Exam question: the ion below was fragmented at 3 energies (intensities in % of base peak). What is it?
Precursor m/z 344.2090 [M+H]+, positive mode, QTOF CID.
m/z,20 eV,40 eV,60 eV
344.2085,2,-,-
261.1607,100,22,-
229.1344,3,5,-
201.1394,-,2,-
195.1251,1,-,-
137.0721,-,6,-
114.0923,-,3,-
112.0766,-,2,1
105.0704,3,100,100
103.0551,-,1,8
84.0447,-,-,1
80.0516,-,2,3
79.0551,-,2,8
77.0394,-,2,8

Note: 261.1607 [C15H21N2O2+] is the top peak at low CE, replaced by 105.0704 [C8H9+] once the energy is high.
Molecular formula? C18H25N5O2
Structure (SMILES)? Cc1ccccc1CNC(=O)CN1CC(OC)CC1c1nncn1C
State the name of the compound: 2-[(2S,4R)-4-methoxy-2-(4-methyl-4H-1,2,4-triazol-3-yl)pyrrolidin-1-yl]-N-[(2-methylphenyl)methyl]acetamide
